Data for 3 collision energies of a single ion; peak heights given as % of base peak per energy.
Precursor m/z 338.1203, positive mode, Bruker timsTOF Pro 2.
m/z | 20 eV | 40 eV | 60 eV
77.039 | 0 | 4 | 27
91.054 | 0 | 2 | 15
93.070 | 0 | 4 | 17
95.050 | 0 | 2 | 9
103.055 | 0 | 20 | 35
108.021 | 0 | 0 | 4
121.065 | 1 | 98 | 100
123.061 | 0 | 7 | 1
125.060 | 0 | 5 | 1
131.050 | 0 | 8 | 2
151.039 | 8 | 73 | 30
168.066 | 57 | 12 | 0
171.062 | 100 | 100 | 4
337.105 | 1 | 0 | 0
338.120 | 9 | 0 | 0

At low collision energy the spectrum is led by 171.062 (C9H9F2O+); at high energy, 121.065 (C8H9O+) takes over.
Which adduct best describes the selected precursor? [M+H]+. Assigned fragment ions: 171.062 C9H9F2O+, 168.066 C8H10NO3+, 151.039 C8H7O3+, 121.065 C8H9O+, 103.055 C8H7+, 93.070 C7H9+, 91.054 C7H7+, 77.039 C6H5+. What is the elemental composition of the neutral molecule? C17H17F2NO4. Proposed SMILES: COc1ccc(C(=O)NC(C)c2ccc(OC(F)F)cc2)c(O)c1.
